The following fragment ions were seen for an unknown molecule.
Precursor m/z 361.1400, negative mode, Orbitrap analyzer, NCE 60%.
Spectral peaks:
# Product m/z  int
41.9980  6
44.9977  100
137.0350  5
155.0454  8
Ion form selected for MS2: [M+HCOO]-
Write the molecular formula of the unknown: C17H20N2O4
Structure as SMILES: COC1(CNC(=O)CN2C(=O)CCC2=O)Cc2ccccc2C1
